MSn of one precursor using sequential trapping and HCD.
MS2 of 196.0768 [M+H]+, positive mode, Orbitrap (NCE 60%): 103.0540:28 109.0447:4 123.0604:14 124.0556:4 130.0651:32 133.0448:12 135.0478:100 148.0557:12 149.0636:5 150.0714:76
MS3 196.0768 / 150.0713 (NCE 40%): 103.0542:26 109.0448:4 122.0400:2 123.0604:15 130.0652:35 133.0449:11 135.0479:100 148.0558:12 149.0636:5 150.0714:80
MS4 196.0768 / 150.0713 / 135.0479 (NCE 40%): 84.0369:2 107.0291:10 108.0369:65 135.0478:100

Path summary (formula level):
C10H11FNO2+, minus CH2O2 gives C9H9FN+, minus CH3 gives C8H6FN+
{"formula": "C10H10FNO2", "smiles": "O=C(O)C1CCNc2cc(F)ccc21"}
